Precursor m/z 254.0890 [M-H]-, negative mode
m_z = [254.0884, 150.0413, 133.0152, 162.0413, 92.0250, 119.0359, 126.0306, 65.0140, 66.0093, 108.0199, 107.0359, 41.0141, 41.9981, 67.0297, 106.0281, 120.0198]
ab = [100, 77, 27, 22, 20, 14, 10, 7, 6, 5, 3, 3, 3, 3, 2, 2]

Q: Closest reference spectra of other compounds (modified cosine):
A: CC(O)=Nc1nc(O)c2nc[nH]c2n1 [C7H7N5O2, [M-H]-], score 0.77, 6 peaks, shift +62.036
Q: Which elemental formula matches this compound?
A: C9H13N5O4
Q: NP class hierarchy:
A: Alkaloids > Pseudoalkaloids
Q: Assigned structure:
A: Nc1nc(=O)c2ncn(COC(CO)CO)c2[nH]1
Q: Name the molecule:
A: Ganciclovir
Q: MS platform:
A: Orbitrap ID-X
Q: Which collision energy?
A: NCE 20/30/60 merged
